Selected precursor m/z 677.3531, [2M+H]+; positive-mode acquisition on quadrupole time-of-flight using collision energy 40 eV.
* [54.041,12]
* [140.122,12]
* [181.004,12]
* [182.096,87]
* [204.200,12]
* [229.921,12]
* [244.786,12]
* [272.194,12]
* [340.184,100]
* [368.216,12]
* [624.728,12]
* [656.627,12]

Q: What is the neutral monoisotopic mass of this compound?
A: 338.1743
Q: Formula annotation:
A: C19H22N4O2
Q: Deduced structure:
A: CC(=O)NC1CN(C(=O)NC(C)c2ccc(-c3ccncc3)cc2)C1
